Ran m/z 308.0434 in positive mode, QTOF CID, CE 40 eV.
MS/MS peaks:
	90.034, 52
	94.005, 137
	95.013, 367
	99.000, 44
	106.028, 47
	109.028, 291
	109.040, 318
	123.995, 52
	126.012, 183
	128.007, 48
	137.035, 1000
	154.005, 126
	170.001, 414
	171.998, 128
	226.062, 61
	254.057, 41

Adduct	[M+H]+
Formula	C13H10ClN3O4
Groups	carboxylic acid; amide; benzene ring; aryl chloride
Smiles	Cn1nc(C(=O)Nc2cc(C(=O)O)ccc2Cl)ccc1=O
Name	4-chloro-3-(1-methyl-6-oxo-1,6-dihydropyridazine-3-amido)benzoic acid
